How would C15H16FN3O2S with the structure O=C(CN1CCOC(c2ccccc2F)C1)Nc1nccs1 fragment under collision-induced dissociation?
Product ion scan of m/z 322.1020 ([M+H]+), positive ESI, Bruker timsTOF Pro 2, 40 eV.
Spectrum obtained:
s (> 30 %): 194.099 [C11H13FNO+] / 164.088 [C10H11FN+]
m (5–30 %): 109.046 [C7H6F+] / 123.061 [C8H8F+] / 136.057 [C8H7FN+] / 103.055 / 135.062 [C9H8F+]
w (≤ 5 %): 148.058 / 149.064 / 150.072 [C9H9FN+] / 135.049 / 101.018 / 222.093 [C12H13FNO2+] / 147.062 [C10H8F+]
